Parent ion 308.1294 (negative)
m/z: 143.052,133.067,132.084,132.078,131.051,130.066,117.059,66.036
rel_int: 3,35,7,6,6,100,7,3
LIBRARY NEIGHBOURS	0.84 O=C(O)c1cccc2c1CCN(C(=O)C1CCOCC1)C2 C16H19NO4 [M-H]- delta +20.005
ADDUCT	[M-H]-
FORMULA	C19H19NO3
FRAGMENTS	133.067 C9H9O-, 132.084 C9H10N-, 131.051 C9H7O-, 130.066 C9H8N-, 117.059 C8H7N-
SMILES	CC(C(=O)N1CCc2c(cccc2C(=O)O)C1)c1ccccc1
INSTRUMENT	Bruker timsTOF Pro 2
COLLISION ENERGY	60 eV
CCS	193.0
